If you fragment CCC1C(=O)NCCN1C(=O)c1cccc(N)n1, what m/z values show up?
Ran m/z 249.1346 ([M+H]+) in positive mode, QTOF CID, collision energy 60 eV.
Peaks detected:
66.034:542[C4H4N+] 85.075:50[C4H9N2+] 93.046:999[C5H5N2+] 103.029:150[C6H3N2+] 120.056:285[C6H6N3+]
